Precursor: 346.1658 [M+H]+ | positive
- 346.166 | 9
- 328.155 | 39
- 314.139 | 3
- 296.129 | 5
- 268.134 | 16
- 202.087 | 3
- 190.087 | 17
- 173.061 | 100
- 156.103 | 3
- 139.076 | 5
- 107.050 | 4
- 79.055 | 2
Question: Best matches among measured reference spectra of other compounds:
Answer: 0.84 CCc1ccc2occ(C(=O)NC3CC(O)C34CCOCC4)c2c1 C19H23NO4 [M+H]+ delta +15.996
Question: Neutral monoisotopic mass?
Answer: 345.1576
Question: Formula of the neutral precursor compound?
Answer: C19H23NO5
Question: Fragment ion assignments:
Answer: 328.155 C19H22NO4+, 296.129 C18H18NO3+, 268.134 C17H18NO2+, 190.087 C11H12NO2+, 173.061 C11H9O2+
Question: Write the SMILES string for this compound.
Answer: C(NC(=O)c1coc2ccc(CC)cc12)C1CC(C(=O)OC)CC1O
Question: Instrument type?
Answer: Bruker timsTOF Pro 2
Question: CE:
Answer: 20 eV
Question: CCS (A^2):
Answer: 187.7
